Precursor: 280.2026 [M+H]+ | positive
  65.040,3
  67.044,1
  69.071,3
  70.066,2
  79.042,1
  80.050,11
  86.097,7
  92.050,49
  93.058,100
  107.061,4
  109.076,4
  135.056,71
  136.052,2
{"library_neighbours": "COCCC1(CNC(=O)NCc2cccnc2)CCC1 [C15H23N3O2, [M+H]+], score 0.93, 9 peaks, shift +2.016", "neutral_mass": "279.1947", "formula": "C15H25N3O2", "smiles": "COCCC(NC(=O)NCc1cccnc1)C(C)(C)C", "instrument": "Bruker timsTOF Pro 2", "collision_energy": "60 eV", "ccs": "172.9"}
